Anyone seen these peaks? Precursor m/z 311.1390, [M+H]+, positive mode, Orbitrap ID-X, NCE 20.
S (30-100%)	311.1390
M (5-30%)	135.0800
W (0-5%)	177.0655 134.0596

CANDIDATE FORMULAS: C18H18N2O3 (-0.1 ppm), C15H19FN2O4 (-3.7 ppm), C13H27ClN2S2 (+4.2 ppm); 20 CHNOPSFCl formulas within 5 ppm
FORMULA: C18H18N2O3
SMILES: c1(C(=O)NCCc2ccc(OC)cc2)cc2nc(C)ccc2o1
